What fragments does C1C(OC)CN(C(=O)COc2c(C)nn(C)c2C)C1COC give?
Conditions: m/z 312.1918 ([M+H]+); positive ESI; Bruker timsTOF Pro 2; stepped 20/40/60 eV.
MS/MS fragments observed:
strong, > 30 %: 125.0719; 142.0870; 243.1710; 312.1927. medium, 5–30 %: 98.0608; 110.0609; 146.1181; 172.0974.
